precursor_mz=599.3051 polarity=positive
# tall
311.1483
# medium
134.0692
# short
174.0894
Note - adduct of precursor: [2M+Na]+. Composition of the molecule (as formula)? C15H20N4O2. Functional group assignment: alcohol; urea; benzene ring; pyrazole. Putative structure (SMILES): C(=O)(Nc1cc(C)n(C)n1)NC(CO)Cc1ccccc1. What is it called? 3-(1,5-dimethyl-1H-pyrazol-3-yl)-1-[(2R)-1-hydroxy-3-phenylpropan-2-yl]urea. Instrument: Bruker timsTOF Pro 2. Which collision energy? 40 eV. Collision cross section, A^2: 250.5.
